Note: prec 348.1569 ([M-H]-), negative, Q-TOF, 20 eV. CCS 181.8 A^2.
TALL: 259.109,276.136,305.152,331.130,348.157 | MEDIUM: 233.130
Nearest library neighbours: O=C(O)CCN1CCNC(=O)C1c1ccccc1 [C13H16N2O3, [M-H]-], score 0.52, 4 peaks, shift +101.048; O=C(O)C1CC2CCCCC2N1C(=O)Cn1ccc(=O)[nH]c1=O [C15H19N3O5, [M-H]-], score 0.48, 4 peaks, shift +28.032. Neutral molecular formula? C17H23N3O5. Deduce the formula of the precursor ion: C17H22N3O5-. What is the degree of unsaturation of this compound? 8. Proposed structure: NC(=O)NCc1ccc(C(=O)N(CCC(=O)O)CC2CCCO2)cc1.
